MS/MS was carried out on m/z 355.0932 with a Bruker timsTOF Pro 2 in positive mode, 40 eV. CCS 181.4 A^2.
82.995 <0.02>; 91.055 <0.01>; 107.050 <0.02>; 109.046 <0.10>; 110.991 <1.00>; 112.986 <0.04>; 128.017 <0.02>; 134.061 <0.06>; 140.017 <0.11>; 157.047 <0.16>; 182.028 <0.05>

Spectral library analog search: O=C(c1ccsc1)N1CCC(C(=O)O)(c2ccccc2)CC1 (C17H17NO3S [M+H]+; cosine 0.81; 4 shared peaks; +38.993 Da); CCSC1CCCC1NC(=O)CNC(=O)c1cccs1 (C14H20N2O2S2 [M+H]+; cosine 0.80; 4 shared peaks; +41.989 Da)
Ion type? [M+H]+
MONOISOTOPIC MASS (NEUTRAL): 354.0850
Based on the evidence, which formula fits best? C16H16F2N2O3S
Fragment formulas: 157.047 C8H7F2O+
Detected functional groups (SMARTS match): amide, benzene ring, thiophene
2D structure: c1sccc1C(=O)NCCC(=O)NCc1ccccc1OC(F)F
